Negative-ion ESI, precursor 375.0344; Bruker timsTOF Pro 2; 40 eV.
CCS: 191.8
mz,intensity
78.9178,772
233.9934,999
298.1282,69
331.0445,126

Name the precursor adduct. [M-H]-. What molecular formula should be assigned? C17H17BrN2O3. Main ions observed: 331.0445 C16H16BrN2O-, 233.9934 C11H9BrN-, 78.9178 Br-. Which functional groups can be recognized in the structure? carboxylic acid; amide; benzene ring; pyrrolidine; aryl bromide. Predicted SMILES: Cn1c(C(=O)N2CCC(C(=O)O)C2)ccc1-c1ccc(Br)cc1.
